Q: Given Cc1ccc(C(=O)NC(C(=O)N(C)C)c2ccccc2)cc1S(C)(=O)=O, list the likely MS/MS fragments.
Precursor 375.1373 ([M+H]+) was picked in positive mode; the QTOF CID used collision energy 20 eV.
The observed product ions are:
134.0951 43
145.1209 46
162.0971 56
197.0292 395 C9H9O3S+
198.0268 51
302.0854 999 C16H16NO3S+
303.0825 41
303.1005 74
304.0824 36
304.0910 46
330.0761 28
CCS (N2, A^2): 191.3
